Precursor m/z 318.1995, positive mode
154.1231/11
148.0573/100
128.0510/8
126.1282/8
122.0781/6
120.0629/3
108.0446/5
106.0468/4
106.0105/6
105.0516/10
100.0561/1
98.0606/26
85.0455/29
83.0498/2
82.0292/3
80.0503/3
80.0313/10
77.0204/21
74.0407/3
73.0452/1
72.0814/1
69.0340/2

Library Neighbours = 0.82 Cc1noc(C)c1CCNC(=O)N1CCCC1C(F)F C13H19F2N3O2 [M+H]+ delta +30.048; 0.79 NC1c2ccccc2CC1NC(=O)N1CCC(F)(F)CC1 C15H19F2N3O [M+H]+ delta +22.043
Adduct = [M+H]+
Candidate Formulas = C12H26F3N3O3 (-1.3 ppm), C15H25F2N3O2 (+2.3 ppm), C10H26ClF2N7 (+5.0 ppm), C10H23F4N7 (-9.1 ppm), C21H23N3 (+9.5 ppm); 16 CHNOPSFCl formulas within 10 ppm
Formula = C15H25F2N3O2
Smiles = CC(C)(CNC(=O)N1CCCC1C(F)F)C(=O)N1CCCC1
Instrument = Bruker timsTOF Pro 2
Collision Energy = 60 eV
Ccs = 172.8
